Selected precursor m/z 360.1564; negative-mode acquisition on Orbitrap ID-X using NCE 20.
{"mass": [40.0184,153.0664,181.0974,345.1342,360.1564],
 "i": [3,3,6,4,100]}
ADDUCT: [M-H]-
FORMULA: C18H23N3O5
FRAGMENTS: 345.1342 C17H19N3O5-, 181.0974 C9H13N2O2-, 153.0664 C7H9N2O2-
SMILES: COc1ccc(NC(=O)C(C)N2C(=O)NC3(CCCC3)C2=O)cc1OC
